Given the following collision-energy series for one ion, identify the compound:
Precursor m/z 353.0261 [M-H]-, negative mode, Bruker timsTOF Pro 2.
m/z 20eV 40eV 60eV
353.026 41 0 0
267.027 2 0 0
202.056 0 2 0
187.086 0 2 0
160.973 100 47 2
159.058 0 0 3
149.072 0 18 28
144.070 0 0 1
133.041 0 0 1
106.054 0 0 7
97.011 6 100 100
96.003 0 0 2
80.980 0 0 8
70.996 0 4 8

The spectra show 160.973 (C5H5O2S2-) as the strongest signal at low energy, with 97.011 (C5H5S-) taking its place at high energy.
{"formula": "C14H14N2O5S2", "smiles": "c1c(S(=O)(=O)Nc2ccc(NC(C)=O)cc2)sc(C(=O)O)c1C"}
